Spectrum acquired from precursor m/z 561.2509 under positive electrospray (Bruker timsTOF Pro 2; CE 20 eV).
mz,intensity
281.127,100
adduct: [2M+H]+
neutral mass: 280.1212
formula: C17H16N2O2
fragments: 281.127 C17H17N2O2+
